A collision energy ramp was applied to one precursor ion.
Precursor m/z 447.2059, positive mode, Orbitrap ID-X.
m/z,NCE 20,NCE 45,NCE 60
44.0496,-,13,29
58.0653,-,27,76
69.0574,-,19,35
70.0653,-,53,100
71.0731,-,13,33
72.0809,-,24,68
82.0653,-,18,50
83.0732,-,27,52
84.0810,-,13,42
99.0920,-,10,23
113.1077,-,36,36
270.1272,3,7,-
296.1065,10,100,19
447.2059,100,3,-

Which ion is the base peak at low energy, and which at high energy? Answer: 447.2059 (C22H31N4O4S+) and 70.0653 (C4H8N+), respectively.
Q: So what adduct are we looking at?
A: [M+H]+
Q: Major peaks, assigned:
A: 296.1065 C13H18N3O3S+, 113.1077 C6H13N2+, 99.0920 C5H11N2+, 84.0810 C5H10N+, 83.0732 C5H9N+, 82.0653 C5H8N+, 72.0809 C4H10N+, 71.0731 C4H9N+
Q: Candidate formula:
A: C22H30N4O4S
Q: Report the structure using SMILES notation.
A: Cc1ccccc1OCCNC(=O)Nc1cccc(S(=O)(=O)N2CCCN(C)CC2)c1
